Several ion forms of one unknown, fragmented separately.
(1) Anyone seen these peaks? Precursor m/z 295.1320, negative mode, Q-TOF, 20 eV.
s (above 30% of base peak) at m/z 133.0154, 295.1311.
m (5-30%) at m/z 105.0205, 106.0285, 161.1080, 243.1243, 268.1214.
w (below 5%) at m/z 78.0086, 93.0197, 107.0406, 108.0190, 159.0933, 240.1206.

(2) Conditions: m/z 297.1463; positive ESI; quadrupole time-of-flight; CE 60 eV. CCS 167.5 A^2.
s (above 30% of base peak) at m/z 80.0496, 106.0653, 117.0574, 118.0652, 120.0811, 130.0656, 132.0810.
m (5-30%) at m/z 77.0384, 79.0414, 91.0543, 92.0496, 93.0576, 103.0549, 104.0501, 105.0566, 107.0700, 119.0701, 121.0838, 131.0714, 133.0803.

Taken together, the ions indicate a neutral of 296.1393 from 295.1320 as [M-H]-, 296.1390 from 297.1463 as [M+H]+.
1. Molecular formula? C15H16N6O
2. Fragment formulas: from the [M+H]+ precursor, 132.0810 C9H10N+; 130.0656 C9H8N+; 120.0811 C8H10N+; 117.0574 C8H7N+; 106.0653 C7H8N+
3. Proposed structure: N#Cc1ncn(CC(=O)N2CCC(c3ccncc3)CC2)n1
